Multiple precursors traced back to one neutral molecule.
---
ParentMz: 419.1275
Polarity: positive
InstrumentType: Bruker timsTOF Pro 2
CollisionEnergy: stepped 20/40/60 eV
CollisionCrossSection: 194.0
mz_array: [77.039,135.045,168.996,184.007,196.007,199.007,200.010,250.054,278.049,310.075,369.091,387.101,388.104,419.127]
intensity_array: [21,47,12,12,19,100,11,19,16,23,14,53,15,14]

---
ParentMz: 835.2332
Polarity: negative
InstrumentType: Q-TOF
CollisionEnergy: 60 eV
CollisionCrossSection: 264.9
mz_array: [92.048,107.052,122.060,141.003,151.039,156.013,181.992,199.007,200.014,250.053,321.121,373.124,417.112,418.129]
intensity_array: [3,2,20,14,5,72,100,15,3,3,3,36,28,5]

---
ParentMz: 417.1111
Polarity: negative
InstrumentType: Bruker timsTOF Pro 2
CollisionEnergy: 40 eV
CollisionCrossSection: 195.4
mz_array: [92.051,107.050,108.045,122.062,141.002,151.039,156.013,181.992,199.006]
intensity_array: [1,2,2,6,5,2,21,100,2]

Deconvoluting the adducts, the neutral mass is 418.1202 from 419.1275 as [M+H]+, 418.1202 from 835.2332 as [2M-H]-, 418.1184 from 417.1111 as [M-H]-.
Q: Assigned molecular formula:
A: C20H22N2O6S
Q: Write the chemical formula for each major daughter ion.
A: from the [M-H]- precursor, 181.992 C7H4NO3S-; 156.013 C6H6NO2S-; 141.002 C6H5O2S-; 122.062 C7H8NO-
Q: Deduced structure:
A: COC(=O)c1ccccc1S(=O)(=O)N1CCC(C(=O)Nc2cccc(O)c2)CC1
